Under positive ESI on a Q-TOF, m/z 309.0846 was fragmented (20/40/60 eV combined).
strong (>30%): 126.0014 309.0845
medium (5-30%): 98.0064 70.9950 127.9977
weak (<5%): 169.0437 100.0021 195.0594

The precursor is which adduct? [M+H]+. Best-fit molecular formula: C13H16N4OS2. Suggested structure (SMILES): Cc1csc(N2CCN(C(=O)c3scnc3C)CC2)n1. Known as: 1-(4-methyl-1,3-thiazol-2-yl)-4-(4-methyl-1,3-thiazole-5-carbonyl)piperazine.
